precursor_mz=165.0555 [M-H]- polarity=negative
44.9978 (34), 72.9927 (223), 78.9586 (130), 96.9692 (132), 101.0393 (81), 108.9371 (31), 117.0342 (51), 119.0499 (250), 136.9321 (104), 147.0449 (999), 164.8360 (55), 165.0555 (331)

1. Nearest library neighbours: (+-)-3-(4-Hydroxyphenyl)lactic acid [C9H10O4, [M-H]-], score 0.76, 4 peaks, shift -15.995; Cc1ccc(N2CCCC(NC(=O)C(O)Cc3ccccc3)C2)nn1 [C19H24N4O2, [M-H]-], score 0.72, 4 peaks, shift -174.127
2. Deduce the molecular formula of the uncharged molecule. C9H10O3
3. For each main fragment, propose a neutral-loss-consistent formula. 147.0449 C9H7O2-; 119.0499 C8H7O-; 101.0393 C8H5-; 72.9927 C2HO3-; 44.9978 CHO2-
4. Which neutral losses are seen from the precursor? H2O (water) to 147.0449, CH2O2 (formic acid (or H2O + CO)) to 119.0499, C7H8 (toluene) to 72.9927
5. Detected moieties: carboxylic acid; alcohol; benzene ring
6. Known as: DL-3-Phenyllactic acid
7. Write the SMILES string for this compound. O=C(O)C(O)Cc1ccccc1
8. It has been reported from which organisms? Grosmannia huntii, Grosmannia crassivaginata
9. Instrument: Orbitrap ID-X
10. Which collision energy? stepped or merged NCE 20/30/60
